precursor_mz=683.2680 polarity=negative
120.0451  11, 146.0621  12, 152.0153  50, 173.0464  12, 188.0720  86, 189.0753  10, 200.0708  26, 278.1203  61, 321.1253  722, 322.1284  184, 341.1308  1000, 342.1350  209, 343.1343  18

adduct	[2M-H]-
neutral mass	342.1380
formula	C19H19FN2O3
rdbe	11
smiles	O=C(Nc1ccc(O)cc1F)C1CCCN(C(=O)c2ccccc2)C1
instrument	Bruker timsTOF Pro 2
collision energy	60 eV
ccs	250.7
